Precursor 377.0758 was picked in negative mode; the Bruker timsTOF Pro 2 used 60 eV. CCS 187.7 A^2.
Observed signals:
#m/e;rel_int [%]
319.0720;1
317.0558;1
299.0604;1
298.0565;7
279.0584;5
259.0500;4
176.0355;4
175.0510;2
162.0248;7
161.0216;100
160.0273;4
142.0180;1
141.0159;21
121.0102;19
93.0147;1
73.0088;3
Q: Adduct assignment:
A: [M-H]-
Q: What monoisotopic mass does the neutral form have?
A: 378.0827
Q: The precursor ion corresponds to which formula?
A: C18H12F3N2O4-
Q: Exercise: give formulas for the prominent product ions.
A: 176.0355 C9H6NO3-; 161.0216 C7H4F3O-; 160.0273 C8H4N2O2-; 141.0159 C7H3F2O-; 73.0088 C6H-
Q: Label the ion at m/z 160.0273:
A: C8H4N2O2-
Q: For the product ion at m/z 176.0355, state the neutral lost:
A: C9H6F3NO
Q: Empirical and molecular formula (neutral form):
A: C18H13F3N2O4
Q: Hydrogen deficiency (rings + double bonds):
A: 12
Q: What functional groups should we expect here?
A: amide, imide, benzene ring, trifluoromethyl
Q: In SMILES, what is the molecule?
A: FC(F)(F)c1ccc(OCC(=O)Nc2ccc3c(c2)C(=O)N(C)C3=O)cc1
